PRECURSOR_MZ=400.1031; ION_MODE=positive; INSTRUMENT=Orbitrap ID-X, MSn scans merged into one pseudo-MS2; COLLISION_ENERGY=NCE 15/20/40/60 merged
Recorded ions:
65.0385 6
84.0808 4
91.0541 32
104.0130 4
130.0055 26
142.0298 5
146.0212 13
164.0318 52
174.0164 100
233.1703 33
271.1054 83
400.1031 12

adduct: [M+H]+
neutral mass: 399.0961
precursor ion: C18H18ClF3N3O2+
fragments: 271.1054 C13H14F3N2O+; 174.0164 C7H3F3NO+; 146.0212 C6H3F3N+; 130.0055 C5H5ClNO+; 104.0130 C6H2NO+; 84.0808 C5H10N+; 65.0385 C5H5+
diagnostic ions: 84.0808 = tetrahydropyridinium (piperidine type)
formula: C18H17ClF3N3O2
rdbe: 10
groups: amide; pyridine; piperidine; trifluoromethyl; aryl chloride
smiles: O=C(c1ccc(C(F)(F)F)nc1)N1CCC(COc2ccncc2Cl)CC1
